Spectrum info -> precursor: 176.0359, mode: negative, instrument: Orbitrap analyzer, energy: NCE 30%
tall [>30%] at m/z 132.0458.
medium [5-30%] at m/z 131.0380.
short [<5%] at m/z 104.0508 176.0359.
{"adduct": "[M-H]-", "neutral_mass": "177.0426", "formula": "C9H7NO3", "smiles": "O=C(O)c1c[nH]c2cc(O)ccc12"}
